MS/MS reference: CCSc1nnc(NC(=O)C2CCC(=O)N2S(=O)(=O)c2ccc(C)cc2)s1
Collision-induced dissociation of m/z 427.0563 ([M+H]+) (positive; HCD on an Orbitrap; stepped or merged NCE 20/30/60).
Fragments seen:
abundant (over 30%) at m/z 91.054,109.065,119.060,155.016,228.026,316.024,427.056.
less abundant (5 to 30%) at m/z 246.037.
